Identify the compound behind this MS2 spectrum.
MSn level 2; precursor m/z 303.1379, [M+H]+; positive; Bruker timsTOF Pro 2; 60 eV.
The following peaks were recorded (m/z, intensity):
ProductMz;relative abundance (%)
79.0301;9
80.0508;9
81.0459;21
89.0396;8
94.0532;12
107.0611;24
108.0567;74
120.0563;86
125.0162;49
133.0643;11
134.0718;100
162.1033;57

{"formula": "C16H19ClN4", "smiles": "Clc1ccccc1CNC1CCCN(c2cccnn2)C1"}
